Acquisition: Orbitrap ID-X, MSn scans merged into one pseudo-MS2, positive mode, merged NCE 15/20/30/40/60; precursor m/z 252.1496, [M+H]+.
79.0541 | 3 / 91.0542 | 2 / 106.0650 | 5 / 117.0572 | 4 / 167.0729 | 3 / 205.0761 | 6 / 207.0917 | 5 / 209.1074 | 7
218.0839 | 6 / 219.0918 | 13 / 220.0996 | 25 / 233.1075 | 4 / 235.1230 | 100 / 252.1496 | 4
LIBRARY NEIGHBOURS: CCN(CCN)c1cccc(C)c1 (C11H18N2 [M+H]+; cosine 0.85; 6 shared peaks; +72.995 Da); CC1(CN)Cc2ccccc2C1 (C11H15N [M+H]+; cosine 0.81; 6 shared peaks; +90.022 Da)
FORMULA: C16H17N3
FRAGMENTS: 235.1230 C16H15N2+, 220.0996 C15H12N2+, 219.0918 C15H11N2+, 218.0839 C15H10N2+, 209.1074 C14H13N2+
GROUPS: primary amine, benzene ring, imidazole
SMILES: Cc1cccc2nc(C(C)N)n(-c3ccccc3)c12
NAME: (R)-1-(7-METHYL-1-PHENYL-1H-BENZO[D]IMIDAZOL-2-YL)ETHANAMINE
